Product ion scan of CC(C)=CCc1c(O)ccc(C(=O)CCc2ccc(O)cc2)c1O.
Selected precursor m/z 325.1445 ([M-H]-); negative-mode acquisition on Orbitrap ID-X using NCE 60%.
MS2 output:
Major, over 30%: [136.053 [C8H8O2-]; 163.040 [C9H7O3-]; 164.048 [C9H8O3-]; 175.040 [C10H7O3-]]
Moderate, 5 to 30%: [93.034 [C6H5O-]; 121.029 [C7H5O2-]; 122.037 [C7H6O2-]; 135.045 [C8H7O2-]; 159.081 [C11H11O-]; 177.092 [C11H13O2-]; 203.071 [C12H11O3-]; 219.102 [C13H15O3-]]
